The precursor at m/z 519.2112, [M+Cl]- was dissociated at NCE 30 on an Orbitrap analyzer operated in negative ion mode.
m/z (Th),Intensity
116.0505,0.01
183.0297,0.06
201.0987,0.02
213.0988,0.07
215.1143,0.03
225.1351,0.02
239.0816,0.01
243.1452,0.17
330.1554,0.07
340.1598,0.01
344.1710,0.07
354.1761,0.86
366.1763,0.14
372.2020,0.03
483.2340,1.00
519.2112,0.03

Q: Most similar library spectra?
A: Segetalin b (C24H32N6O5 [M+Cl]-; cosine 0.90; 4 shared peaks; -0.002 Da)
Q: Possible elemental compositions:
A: C23H36N2O9 (-0.6 ppm), C23H35F2N4O3P (+0.6 ppm), C29H34F2O4 (-1.5 ppm), C24H32N6O5 (-3.3 ppm), C24H44Cl2FO2P (-4.5 ppm); 96 CHNOPSFCl formulas within 5 ppm
Q: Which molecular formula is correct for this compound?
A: C24H32N6O5
Q: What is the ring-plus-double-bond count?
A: 12
Q: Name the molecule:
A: 9-(1H-indol-3-ylmethyl)-6,12-dimethyl-3-propan-2-yl-1,4,7,10,13-pentazacyclopentadecane-2,5,8,11,14-pentone
Q: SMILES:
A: CC1NC(=O)CNC(=O)C(C(C)C)NC(=O)C(C)NC(=O)C(Cc2c[nH]c3ccccc23)NC1=O
